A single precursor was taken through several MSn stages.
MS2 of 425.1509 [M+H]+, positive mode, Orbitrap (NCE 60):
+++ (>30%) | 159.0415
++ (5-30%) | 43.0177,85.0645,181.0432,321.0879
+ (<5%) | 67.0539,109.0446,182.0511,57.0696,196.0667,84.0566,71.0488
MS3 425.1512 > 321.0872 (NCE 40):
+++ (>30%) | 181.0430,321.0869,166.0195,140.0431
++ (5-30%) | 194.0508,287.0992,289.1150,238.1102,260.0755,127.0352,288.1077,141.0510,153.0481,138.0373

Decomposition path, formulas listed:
C21H24F3N2O2S+ -(C5H9FO)-> C16H15F2N2OS+
Proposed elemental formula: C21H23F3N2O2S. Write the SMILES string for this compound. O=c1nc(SCc2ccc(C(F)(F)F)cc2)c2c(n1CC1CCCO1)CCCC2.
